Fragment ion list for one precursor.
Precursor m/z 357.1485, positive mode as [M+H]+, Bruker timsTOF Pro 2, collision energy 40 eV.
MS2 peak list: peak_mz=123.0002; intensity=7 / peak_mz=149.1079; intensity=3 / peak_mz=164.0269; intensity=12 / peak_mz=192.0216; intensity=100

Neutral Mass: 356.1404
Fragments: 192.0216 C10H7ClNO+; 164.0269 C9H7ClN+; 149.1079 C9H13N2+
Formula: C19H21ClN4O
Groups: amide, benzene ring, indole, pyrrolidine, pyrazole, aryl chloride
Smiles: Cc1n[nH]c(C)c1C1CCCN1C(=O)c1c(Cl)c2ccccc2n1C
